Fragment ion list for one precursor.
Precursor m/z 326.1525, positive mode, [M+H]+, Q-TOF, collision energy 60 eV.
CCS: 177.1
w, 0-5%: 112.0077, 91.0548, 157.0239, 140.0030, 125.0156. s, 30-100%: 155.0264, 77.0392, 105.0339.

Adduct [M+H]+ -> M = 326.1525 - 1.0073 = 325.1452 Da
10 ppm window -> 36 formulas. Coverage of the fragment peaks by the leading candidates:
C17H24ClNO3 +2.3 ppm, 99%
C15H23N3O3S -2.4 ppm, 99%
C15H20FN3O4 +4.4 ppm, 100%
C15H21ClFN5 -5.3 ppm, 100%
Product-ion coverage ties C17H24ClNO3 with C15H20FN3O4; formula assigned as C17H24ClNO3 (+2.3 ppm, RDBE 6).
Here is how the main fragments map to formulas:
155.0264 C8H8ClO+, loss of C9H17NO2
112.0077 C6H5Cl+, loss of C11H20NO3
105.0339 C7H5O+, loss of C10H20ClNO2
91.0548 C7H7+, loss of C10H18ClNO3; benzyl/tropylium
77.0392 C6H5+, loss of C11H20ClNO3; phenyl
Fragment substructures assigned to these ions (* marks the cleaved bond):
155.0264 *Cc1ccc(OC)c(Cl)c1
112.0077 *c1ccc(*)c(Cl)c1
105.0339 *c1ccc(OC)c(*)c1
Conclusion: 2-{4-[(3-chloro-4-methoxyphenyl)methyl]morpholin-3-yl}cyclopentan-1-ol, C17H24ClNO3, COc1ccc(CN2CCOCC2C2CCCC2O)cc1Cl.
